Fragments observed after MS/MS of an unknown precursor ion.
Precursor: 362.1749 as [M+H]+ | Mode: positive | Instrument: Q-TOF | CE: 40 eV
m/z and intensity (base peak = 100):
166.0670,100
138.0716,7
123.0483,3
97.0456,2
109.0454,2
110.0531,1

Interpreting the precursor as [M+H]+ gives M = 362.1749 - 1.0073, i.e. 361.1676 Da.
At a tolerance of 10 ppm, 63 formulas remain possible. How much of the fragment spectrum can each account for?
C21H25F2NS +0.1 ppm, 100%
C13H21F2N7O3 +0.6 ppm, 100%
C18H23F4NO2 +3.1 ppm, 100%
C20H24FNO4 -3.6 ppm, 100%
C16H20FN7O2 +3.8 ppm, 100%
Both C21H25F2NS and C16H20FN7O2 rationalize the MS/MS pattern to the same extent, and the correct formula is C16H20FN7O2 (+3.8 ppm, RDBE 10).
With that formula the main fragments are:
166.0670 C9H9FNO+, loss of C7H12N6O
138.0716 C8H9FN+, loss of C8H12N6O2
123.0483 C7H6FN+, loss of C9H15N6O2
Fragment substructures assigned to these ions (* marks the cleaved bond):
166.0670 *C(=O)c1ccc(N(C)C)cc1F
138.0716 *c1ccc(N(C)C)cc1F
Structure: CN(C)c1ccc(C(=O)N2CCN(C(=O)Cn3cnnn3)CC2)c(F)c1 (C16H20FN7O2).
